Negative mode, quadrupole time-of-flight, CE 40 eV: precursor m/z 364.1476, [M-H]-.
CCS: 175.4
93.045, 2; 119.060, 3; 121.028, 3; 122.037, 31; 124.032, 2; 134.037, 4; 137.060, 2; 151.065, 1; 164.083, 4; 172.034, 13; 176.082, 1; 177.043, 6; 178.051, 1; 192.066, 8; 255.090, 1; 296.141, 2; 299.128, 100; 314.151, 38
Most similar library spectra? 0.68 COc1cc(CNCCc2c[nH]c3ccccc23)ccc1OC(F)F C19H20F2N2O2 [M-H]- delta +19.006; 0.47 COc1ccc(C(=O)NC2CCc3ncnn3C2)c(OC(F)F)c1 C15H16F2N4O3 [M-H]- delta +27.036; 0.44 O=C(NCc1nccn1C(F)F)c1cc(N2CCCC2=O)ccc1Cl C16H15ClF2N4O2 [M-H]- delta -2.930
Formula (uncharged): C18H21F2N3O3
Which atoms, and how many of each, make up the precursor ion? C18H20F2N3O3-
Fragmentation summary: 314.151 C17H20N3O3-; 299.128 C16H17N3O3-; 192.066 C10H10NO3-; 164.083 C8H10N3O-
Which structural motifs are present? amide; methoxy; benzene ring; pyrazole
Proposed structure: COc1ccc(CCNC(=O)C2CCCc3[nH]ncc32)cc1OC(F)F
